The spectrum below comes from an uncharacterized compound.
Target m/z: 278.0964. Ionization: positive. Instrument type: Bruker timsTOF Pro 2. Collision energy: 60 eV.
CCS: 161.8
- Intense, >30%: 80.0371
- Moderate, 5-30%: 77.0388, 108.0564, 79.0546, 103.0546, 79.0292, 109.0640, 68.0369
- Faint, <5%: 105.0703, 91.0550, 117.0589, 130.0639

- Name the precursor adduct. [M+H]+
- Mass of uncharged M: 277.0885
- Elemental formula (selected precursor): C13H16N3O2S+
- Write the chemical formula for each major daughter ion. 108.0564 C5H6N3+; 105.0703 C8H9+; 103.0546 C8H7+; 91.0550 C7H7+; 80.0371 C4H4N2+; 79.0546 C6H7+; 79.0292 C4H3N2+; 77.0388 C6H5+
- Formula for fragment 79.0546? C6H7+
- For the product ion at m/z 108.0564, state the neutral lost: C8H10O2S
- Peaks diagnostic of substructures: 91.0550 = benzyl/tropylium; 77.0388 = phenyl
- Which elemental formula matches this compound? C13H15N3O2S
- Unsaturation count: 8
- Structural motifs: aniline nitrogen, sulfonamide, benzene ring
- Enter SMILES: CCc1ccccc1S(=O)(=O)N(C)c1cnccn1
